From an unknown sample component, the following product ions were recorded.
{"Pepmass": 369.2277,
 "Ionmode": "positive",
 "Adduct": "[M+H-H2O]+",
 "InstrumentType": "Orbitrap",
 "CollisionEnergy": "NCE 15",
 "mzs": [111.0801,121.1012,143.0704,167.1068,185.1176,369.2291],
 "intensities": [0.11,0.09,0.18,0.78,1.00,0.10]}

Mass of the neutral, [M+H-H2O]+ basis: 369.2277 + 17.0033 = 386.2310 Da
Mass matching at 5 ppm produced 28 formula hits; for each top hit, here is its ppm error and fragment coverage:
C13H34N6O5S -0.4 ppm, 60%
C20H34O7 +1.4 ppm, 100%
C18H36F2O4S +1.9 ppm, 60%
C14H30N10OS -3.9 ppm, 87%
C14H35N4O6P +4.1 ppm, 60%
Under C20H34O7, m/z 143.0704 reads as C7H11O3+; under C14H30N10OS it has no valid formula.
The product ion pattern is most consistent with C20H34O7 (mass error +1.4 ppm, RDBE 4).
Top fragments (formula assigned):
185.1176 C10H17O3+, loss of C10H16O3
167.1068 C10H15O2+, loss of C10H18O4
143.0704 C7H11O3+, loss of C13H22O3
121.1012 C9H13+, loss of C11H20O6
111.0801 C7H11O+, loss of C13H22O5
Which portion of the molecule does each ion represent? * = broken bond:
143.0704 *C1CCC(C(C)C(=O)O)O1
Spectrum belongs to 2-[5-[2-[2-[5-(2-hydroxypropyl)oxolan-2-yl]propanoyloxy]propyl]oxolan-2-yl]propanoic acid (C20H34O7); structure given as CC(O)CC1CCC(C(C)C(=O)OC(C)CC2CCC(C(C)C(=O)O)O2)O1.
